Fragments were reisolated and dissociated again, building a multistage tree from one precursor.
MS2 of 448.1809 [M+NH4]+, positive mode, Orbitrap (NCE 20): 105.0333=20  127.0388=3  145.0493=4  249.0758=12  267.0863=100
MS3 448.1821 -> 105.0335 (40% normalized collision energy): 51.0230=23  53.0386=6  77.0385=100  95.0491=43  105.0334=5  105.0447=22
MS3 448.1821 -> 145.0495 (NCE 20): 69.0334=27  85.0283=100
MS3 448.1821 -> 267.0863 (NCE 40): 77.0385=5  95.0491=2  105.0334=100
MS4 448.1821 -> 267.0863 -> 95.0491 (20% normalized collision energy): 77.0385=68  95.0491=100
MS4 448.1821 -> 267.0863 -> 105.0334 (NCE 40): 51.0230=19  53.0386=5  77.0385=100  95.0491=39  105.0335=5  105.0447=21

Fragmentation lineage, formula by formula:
C19H30NO11+ -(C12H25NO10)-> C7H5O+
C19H30NO11+ -(C13H21NO7)-> C6H9O4+
C19H30NO11+ -(C6H15NO5)-> C13H15O6+ -(C7H8O5)-> C6H7O+
C19H30NO11+ -(C6H15NO5)-> C13H15O6+ -(C6H10O5)-> C7H5O+
FORMULA: C19H26O11
CLASS: Organic oxygen compounds > Organooxygen compounds > Carbohydrates and carbohydrate conjugates
SMILES: O=C(OCC1OC(OC2COC(CO)C(O)C2O)C(O)C(O)C1O)c1ccccc1
